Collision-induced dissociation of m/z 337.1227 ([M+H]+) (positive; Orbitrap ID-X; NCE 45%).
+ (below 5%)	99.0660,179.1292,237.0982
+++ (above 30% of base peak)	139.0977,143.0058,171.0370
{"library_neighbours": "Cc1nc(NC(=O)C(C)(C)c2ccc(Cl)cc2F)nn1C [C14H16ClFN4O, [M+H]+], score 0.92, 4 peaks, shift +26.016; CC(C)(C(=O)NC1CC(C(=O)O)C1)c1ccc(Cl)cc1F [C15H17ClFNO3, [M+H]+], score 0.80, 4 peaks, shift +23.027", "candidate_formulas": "C16H18ClFN4O (+0.3 ppm), C8H20Cl2F2N8 (-0.5 ppm), C18H22Cl2N2 (-1.7 ppm), C12H20N2O9 (-4.3 ppm); 39 CHNOPSFCl formulas within 5 ppm", "formula": "C16H18ClFN4O", "fragments": "171.0370 C9H9ClF+, 139.0977 C6H11N4+", "smiles": "Cc1nnc(NC(=O)C(C)(C)c2ccc(Cl)cc2F)n1C1CC1"}
